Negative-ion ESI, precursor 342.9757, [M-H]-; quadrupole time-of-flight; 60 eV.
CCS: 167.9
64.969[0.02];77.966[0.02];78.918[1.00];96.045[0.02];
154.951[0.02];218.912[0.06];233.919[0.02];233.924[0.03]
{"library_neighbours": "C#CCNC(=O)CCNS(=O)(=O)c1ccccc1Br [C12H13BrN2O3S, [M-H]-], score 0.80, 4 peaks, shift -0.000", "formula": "C12H13BrN2O3S", "diagnostic_ions": "78.918 = bromide", "groups": "sulfonamide; benzene ring; aryl bromide", "smiles": "Cc1nc(C)c(CNS(=O)(=O)c2ccc(Br)cc2)o1"}
